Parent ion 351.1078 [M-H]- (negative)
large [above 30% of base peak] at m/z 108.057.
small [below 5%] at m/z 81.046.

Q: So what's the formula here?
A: C16H15F3N4O2
Q: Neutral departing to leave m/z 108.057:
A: C11H8F3NO2
Q: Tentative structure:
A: Cc1nnccc1NC(=O)NC1(c2cccc(OC(F)(F)F)c2)CC1
Q: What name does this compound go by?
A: 1-(3-methylpyridazin-4-yl)-3-{1-[3-(trifluoromethoxy)phenyl]cyclopropyl}urea
Q: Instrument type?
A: Bruker timsTOF Pro 2
Q: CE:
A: 60 eV
Q: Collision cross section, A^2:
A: 182.9
